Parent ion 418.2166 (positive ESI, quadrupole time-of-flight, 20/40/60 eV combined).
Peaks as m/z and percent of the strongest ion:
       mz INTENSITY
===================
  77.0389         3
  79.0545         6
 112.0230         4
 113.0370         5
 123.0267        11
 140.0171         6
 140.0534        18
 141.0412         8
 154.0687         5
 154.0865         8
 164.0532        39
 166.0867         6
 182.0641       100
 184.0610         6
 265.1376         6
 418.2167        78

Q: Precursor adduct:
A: [M+H]+
Q: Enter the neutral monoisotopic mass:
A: 417.2086
Q: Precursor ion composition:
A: C22H32N3O3S+
Q: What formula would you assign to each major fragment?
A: 182.0641 C9H12NOS+, 164.0532 C9H10NS+, 140.0534 C7H10NS+
Q: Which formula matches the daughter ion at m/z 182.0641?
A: C9H12NOS+
Q: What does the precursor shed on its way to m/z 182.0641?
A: C13H20N2O2
Q: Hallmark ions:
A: 77.0389 = phenyl
Q: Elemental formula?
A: C22H31N3O3S
Q: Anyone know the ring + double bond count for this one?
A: 9
Q: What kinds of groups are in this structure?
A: amide; methoxy; aniline nitrogen; benzene ring; piperidine; thiazole
Q: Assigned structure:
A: Cc1nc(CC(C)C)c(C(=O)N2CCC(Nc3cc(OC)cc(OC)c3)CC2)s1
